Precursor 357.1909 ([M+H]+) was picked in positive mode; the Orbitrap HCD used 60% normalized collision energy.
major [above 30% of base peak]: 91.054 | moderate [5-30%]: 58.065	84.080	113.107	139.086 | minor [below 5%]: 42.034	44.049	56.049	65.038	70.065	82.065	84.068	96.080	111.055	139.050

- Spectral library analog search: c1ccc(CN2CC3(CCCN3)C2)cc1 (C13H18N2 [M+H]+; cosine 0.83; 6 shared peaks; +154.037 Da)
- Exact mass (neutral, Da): 356.1848
- Based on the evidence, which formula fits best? C19H24N4O3
- What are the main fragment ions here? 139.086 C7H11N2O+, 113.107 C6H13N2+, 96.080 C6H10N+, 91.054 C7H7+, 84.080 C5H10N+, 70.065 C4H8N+, 58.065 C3H8N+, 56.049 C3H6N+
- Peaks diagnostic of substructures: 91.054 = benzyl/tropylium, 70.065 = pyrrolinium (proline/pyrrolidine immonium)
- Proposed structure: O=C(NC1CCN(Cc2ccccc2)C1=O)N1CCN(C2CC2)C(=O)C1
